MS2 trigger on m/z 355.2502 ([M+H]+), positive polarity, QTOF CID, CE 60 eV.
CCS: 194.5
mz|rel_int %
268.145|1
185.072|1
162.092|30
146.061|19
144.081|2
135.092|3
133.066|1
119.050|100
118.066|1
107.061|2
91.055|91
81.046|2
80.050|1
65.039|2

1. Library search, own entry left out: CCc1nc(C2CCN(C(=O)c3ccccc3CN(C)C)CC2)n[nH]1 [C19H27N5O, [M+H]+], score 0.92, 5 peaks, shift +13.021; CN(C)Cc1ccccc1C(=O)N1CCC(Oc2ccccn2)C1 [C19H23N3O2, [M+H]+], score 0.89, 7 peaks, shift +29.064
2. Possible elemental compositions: C19H35N2O2P (-2.0 ppm), C21H30N4O (+2.7 ppm), C17H36ClFN2O2 (-5.7 ppm), C18H34N4OS (-6.8 ppm), C15H35ClN4O3 (+8.9 ppm); 21 CHNOPSFCl formulas within 10 ppm
3. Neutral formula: C21H30N4O
4. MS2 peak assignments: 162.092 C10H12NO+; 119.050 C8H7O+; 91.055 C7H7+
5. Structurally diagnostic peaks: 91.055 = benzyl/tropylium
6. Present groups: amide, tertiary amine, benzene ring, piperidine, pyrazole
7. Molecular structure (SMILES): CCCn1nccc1C1CCN(C(=O)c2ccccc2CN(C)C)CC1
8. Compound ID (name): dimethyl({2-[4-(1-propyl-1H-pyrazol-5-yl)piperidine-1-carbonyl]phenyl}methyl)amine
